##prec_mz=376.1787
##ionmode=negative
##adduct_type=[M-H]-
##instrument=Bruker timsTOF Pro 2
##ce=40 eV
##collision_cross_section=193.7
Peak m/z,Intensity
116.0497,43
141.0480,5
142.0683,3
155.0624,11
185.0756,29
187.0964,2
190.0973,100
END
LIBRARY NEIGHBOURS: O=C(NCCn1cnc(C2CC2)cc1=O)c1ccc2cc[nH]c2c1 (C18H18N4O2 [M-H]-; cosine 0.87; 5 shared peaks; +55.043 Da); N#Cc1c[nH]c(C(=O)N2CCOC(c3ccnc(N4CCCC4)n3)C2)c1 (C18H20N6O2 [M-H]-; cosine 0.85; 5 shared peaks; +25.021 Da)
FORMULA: C21H23N5O2
GROUPS: amide, benzene ring, indole, morpholine, pyrrolidine, pyrimidine
SMILES: O=C(c1cc2ccccc2[nH]1)N1CCOC(c2ccnc(N3CCCC3)n2)C1
